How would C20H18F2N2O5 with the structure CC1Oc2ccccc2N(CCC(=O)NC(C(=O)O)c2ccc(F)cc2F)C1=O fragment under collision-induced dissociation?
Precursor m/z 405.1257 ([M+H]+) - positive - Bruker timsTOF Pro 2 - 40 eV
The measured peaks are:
* 120.045(104) [C7H6NO+]
* 142.047(31) [C7H6F2N+]
* 148.076(1000) [C9H10NO+]
* 164.071(82) [C9H10NO2+]
* 176.071(426) [C10H10NO2+]
* 218.080(88) [C12H12NO3+]
CCS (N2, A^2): 193.6
